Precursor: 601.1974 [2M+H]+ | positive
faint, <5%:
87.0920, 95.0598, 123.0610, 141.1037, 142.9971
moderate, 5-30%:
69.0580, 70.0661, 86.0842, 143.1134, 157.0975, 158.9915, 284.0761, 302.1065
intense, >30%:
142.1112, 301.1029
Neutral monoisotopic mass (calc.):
300.0944
Provide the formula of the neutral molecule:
C13H17FN2O3S
Label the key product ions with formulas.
158.9915 C6H4FO2S+, 142.1112 C7H14N2O+, 86.0842 C4H10N2+, 70.0661 C4H8N+, 69.0580 C4H7N+
Informative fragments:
70.0661 = pyrrolinium (proline/pyrrolidine immonium)
What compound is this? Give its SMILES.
CC(C(=O)N1CCC(N)C1)S(=O)(=O)c1ccc(F)cc1
Instrument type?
Bruker timsTOF Pro 2
Which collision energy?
60 eV
CCS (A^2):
234.3
